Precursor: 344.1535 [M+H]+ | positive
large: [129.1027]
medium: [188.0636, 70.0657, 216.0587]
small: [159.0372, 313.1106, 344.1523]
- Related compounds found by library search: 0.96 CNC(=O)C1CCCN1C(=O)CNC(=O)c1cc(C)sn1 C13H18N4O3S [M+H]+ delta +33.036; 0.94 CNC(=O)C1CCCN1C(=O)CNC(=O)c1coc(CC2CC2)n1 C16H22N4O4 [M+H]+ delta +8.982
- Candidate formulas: C14H19F2N5O3 (+1.8 ppm), C12H24F2N3O4P (-3.0 ppm), C13H21N5O6 (-8.6 ppm), C16H22FNO6 (+9.1 ppm); 50 CHNOPSFCl formulas within 10 ppm
- Best-fit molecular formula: C14H19F2N5O3
- Main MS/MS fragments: 216.0587 C8H8F2N3O2+; 188.0636 C7H8F2N3O+; 159.0372 C6H5F2N2O+; 129.1027 C6H13N2O+; 70.0657 C4H8N+
- SMILES: CNC(=O)C1CCCN1C(=O)CNC(=O)c1cc(C(F)F)n(C)n1
- MS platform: Bruker timsTOF Pro 2
- Which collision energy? 20 eV
- Collision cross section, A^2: 180.1
